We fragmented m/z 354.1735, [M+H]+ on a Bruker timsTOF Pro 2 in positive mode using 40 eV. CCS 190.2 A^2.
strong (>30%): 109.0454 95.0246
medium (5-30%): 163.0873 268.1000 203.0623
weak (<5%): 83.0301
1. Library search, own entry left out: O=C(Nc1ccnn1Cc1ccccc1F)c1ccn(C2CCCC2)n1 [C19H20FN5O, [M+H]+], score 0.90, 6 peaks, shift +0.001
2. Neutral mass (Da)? 353.1652
3. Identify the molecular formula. C19H20FN5O
4. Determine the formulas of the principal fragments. 268.1000 C14H11FN5+, 203.0623 C11H8FN2O+, 163.0873 C9H11N2O+, 109.0454 C7H6F+, 95.0246 C4H3N2O+
5. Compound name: 1-cyclopentyl-N-{1-[(4-fluorophenyl)methyl]-1H-pyrazol-5-yl}-1H-pyrazole-3-carboxamide
6. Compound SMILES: c1(Cn2nccc2NC(=O)c2ccn(C3CCCC3)n2)ccc(F)cc1
